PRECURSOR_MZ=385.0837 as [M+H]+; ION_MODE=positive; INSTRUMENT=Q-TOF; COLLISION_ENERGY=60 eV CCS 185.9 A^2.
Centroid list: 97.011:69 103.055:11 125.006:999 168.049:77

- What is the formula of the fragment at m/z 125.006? C6H5OS+
- Best-fit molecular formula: C17H15F3N2O3S
- SMILES: Cc1ccc(C(=O)N2CCNC(=O)C2c2ccc(OC(F)(F)F)cc2)s1
